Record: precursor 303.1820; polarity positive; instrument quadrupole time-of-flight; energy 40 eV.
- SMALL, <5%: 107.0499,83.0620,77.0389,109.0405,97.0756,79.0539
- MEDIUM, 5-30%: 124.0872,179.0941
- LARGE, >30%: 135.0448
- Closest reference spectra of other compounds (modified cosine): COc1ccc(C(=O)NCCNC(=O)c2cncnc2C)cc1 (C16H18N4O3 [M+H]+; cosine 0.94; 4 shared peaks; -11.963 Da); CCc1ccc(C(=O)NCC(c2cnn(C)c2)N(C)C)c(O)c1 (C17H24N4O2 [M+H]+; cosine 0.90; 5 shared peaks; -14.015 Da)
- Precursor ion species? [M+H]+
- Possible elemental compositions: C16H22N4O2 (+1.5 ppm), C13H23FN4O3 (-2.3 ppm), C10H24F2N4O4 (-6.1 ppm), C13H26N4O2S (-9.7 ppm); 16 CHNOPSFCl formulas within 10 ppm
- Neutral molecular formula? C16H22N4O2
- Single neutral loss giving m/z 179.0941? C8H12O
- Any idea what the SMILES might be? Cc1ccc(C(=O)NCC(c2cnn(C)c2)N(C)C)c(O)c1
